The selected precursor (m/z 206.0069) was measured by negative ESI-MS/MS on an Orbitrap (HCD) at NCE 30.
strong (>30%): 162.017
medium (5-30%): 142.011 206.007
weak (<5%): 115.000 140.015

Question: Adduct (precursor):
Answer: [M-H]-
Question: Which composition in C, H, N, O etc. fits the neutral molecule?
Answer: C7H4F3NO3
Question: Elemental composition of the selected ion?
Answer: C7H3F3NO3-
Question: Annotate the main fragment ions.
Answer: 162.017 C6H3F3NO-, 142.011 C6H2F2NO-, 140.015 C6H3FNO2-
Question: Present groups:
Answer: carboxylic acid, pyridine, trifluoromethyl
Question: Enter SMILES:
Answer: O=C(O)c1cc(C(F)(F)F)c[nH]c1=O
